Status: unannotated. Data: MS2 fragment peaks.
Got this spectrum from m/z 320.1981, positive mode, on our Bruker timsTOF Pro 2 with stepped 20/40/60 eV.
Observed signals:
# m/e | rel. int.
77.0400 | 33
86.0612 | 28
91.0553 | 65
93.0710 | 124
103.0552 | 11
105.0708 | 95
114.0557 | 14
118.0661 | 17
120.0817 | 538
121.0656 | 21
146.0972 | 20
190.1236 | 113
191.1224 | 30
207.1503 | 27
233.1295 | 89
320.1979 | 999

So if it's [M+H]+, the molecule itself is 320.1981 - 1.0073 = 319.1908 Da.
How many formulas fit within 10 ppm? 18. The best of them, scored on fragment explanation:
C17H25N3O3 +3.9 ppm, 98%
C15H22FN7 -3.9 ppm, 88%
C11H26N7O2P +7.1 ppm, 94%
C10H22FN9O2 +8.7 ppm, 94%
C22H25NO -8.7 ppm, 87%
Fragment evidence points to C17H25N3O3; deviation +3.9 ppm, 7 rings plus double bonds.
Fragment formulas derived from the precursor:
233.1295 C13H17N2O2+, loss of morpholine (C4H9NO)
190.1236 C12H16NO+, loss of C5H10N2O2
120.0817 C8H10N+, loss of C9H16N2O3
105.0708 C8H9+, loss of C9H17N3O3
93.0710 C7H9+, loss of C10H17N3O3
91.0553 C7H7+, loss of C10H19N3O3; benzyl/tropylium
77.0400 C6H5+, loss of C11H21N3O3; phenyl
Substructure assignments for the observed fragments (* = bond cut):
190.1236 *Cc1ccccc1CN1CCOCC1
120.0817 *Cc1ccccc1CN*
105.0708 *Cc1ccccc1C*
77.0400 *c1ccccc1*
Final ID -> CC(=O)NC(C)C(=O)NCc1ccccc1CN1CCOCC1 | C17H25N3O3
Note: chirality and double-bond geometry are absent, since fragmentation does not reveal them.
